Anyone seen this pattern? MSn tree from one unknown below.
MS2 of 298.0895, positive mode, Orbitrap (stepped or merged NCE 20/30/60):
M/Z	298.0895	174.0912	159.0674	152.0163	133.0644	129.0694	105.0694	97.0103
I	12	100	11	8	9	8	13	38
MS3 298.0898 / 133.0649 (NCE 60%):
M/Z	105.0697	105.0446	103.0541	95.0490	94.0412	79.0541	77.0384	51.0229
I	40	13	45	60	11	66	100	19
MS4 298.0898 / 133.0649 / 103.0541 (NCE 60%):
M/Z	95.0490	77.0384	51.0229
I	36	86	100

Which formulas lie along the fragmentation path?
C17H16NO2S+, minus C8H7NOS gives C9H9O+, minus CH2O gives C8H7+
Ion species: [M+H-H2O]+. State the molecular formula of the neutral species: C17H17NO3S. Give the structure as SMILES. CC(O)(CNC(=O)Cc1ccsc1)c1cc2ccccc2o1.
